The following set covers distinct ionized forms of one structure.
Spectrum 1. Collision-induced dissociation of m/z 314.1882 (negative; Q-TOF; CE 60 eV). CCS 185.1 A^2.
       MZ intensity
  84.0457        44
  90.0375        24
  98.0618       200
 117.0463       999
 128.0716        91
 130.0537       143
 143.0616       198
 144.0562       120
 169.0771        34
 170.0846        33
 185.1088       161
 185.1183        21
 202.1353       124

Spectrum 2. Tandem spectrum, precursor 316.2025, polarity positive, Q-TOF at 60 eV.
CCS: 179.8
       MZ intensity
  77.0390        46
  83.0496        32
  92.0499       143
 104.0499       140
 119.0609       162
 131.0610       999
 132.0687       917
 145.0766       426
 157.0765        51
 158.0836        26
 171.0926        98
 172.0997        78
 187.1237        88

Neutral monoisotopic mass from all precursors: 315.1955 from 314.1882 as [M-H]-, 315.1952 from 316.2025 as [M+H]+.
Q: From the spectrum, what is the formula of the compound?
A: C18H25N3O2
Q: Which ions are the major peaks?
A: from the [M+H]+ precursor, 145.0766 C9H9N2+, 132.0687 C8H8N2+, 131.0610 C8H7N2+, 119.0609 C7H7N2+, 92.0499 C6H6N+
Q: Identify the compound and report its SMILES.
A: CC(C)CC(NC(=O)C1COC(C)C1)c1nc2ccccc2[nH]1
